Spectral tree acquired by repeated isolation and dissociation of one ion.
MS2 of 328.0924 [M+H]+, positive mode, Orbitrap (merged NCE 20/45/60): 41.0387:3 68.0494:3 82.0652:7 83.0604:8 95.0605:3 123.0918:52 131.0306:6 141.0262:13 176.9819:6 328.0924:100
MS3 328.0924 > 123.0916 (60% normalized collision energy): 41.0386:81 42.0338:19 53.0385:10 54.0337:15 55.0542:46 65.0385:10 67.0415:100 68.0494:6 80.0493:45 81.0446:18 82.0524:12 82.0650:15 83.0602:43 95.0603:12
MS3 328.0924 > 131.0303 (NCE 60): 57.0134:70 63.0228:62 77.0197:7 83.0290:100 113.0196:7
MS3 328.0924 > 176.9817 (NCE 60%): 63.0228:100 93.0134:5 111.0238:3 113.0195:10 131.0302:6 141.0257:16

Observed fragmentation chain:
C14H16F2N3O2S+ -(C7H5F2NO2S)-> C7H11N2+
C14H16F2N3O2S+ -(C8H13N3)-> C6H3F2O2S+
formula	C14H15F2N3O2S
smiles	Cc1nccn1CC1CN(S(=O)(=O)c2cc(F)cc(F)c2)C1
